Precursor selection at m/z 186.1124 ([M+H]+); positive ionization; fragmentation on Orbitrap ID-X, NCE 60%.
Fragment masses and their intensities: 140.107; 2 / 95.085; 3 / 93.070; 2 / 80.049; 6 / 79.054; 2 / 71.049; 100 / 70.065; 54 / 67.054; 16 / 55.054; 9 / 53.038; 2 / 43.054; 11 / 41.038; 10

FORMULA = C9H15NO3
SMILES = O=C(O)C1NCCC1C1CCCO1
